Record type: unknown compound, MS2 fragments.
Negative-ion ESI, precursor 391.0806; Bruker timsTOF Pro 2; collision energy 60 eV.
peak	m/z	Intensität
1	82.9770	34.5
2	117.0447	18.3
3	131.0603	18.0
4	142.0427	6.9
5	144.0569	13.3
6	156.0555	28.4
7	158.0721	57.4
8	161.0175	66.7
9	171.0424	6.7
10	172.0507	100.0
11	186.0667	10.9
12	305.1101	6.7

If [M+Cl]- is correct, the neutral compound is 391.0806 - 34.9694 = 356.1112 Da.
Elemental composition C15H18F2N4O2S (-1.8 ppm, RDBE 8), picked from 97 formulas within 10 ppm.
Key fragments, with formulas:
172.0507 C9H6N3O-, loss of C6H12ClF2NOS
158.0721 C9H8N3-, loss of C6H10ClF2NO2S
131.0603 C8H7N2-, loss of C7H11ClF2N2O2S
117.0447 C7H5N2-, loss of C8H13ClF2N2O2S
82.9770 CHF2S-, loss of C14H17ClN4O2
Output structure CC(C)NC(=O)CNC(=O)Cn1c(SC(F)F)nc2ccccc21, formula C15H18F2N4O2S.
